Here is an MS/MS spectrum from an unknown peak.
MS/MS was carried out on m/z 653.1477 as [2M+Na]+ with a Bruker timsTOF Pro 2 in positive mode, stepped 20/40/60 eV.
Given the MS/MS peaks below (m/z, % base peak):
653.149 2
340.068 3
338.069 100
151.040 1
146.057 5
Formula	C14H13N5O2S
Groups	sulfonamide; benzene ring; pyridine
Smiles	O=S(=O)(c1cccc2cccnc12)N1CCCn2ncnc21
